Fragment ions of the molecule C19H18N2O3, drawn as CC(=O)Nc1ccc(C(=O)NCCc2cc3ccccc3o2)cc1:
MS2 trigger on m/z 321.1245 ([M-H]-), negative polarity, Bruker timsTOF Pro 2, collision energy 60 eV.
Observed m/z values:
n	mass	Abundance [%]
1	92.051	85
2	117.046	40
3	118.030	55
4	133.053	100
5	135.056	37
6	136.064	2
7	147.056	41
8	189.067	10
9	189.071	6
CCS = 189.5
